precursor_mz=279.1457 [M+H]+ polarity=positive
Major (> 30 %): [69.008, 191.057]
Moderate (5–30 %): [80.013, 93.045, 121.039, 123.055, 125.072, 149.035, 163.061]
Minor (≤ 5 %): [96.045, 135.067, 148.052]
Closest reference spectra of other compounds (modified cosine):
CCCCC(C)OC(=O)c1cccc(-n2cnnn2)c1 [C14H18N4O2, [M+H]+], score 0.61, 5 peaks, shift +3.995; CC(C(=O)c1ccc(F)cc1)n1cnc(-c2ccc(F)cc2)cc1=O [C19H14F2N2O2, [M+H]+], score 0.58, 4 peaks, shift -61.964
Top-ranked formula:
C13H18N4O3
Assign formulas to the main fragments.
191.057 C8H7N4O2+; 80.013 C4H2NO+; 69.008 C2HN2O+
SMILES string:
COCCn1nc(-c2nc(CC(C)C)no2)ccc1=O
Instrument:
Bruker timsTOF Pro 2
CE:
40 eV
CCS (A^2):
169.7
